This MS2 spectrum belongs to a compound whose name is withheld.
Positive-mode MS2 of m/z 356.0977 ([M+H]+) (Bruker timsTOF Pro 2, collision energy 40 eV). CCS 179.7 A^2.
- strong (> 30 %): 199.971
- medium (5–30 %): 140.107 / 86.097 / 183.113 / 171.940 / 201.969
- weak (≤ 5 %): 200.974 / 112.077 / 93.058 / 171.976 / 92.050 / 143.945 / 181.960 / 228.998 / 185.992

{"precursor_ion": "C15H23BrN3O2+", "fragments": "199.971 C7H7BrNO+; 183.113 C9H15N2O2+; 171.940 C5H3BrNO+; 140.107 C8H14NO+; 86.097 C5H12N+", "formula": "C15H22BrN3O2", "groups": "amide, piperidine, aryl bromide", "smiles": "N1(C(=O)CCNC(=O)c2cc(Br)cn2CC)CCCCC1"}
